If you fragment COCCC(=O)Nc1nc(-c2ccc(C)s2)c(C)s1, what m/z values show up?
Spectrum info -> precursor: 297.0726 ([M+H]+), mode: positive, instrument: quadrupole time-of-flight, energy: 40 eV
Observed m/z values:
s above 30% of base peak: 211.0362 [C9H11N2S2+] | m 5-30%: 125.0423, 135.0265, 136.0343, 151.0438, 152.0519, 169.0137, 184.0253
